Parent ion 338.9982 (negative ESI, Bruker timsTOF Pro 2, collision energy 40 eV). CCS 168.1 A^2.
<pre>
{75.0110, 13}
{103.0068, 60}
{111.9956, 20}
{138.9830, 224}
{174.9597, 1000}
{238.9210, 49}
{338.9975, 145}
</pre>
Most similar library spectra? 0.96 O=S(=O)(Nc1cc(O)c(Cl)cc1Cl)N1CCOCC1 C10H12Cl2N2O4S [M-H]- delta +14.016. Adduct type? [M-H]-. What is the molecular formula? C11H14Cl2N2O4S. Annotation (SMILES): O=S(=O)(Nc1cc(O)c(Cl)cc1Cl)N1CCCOCC1.
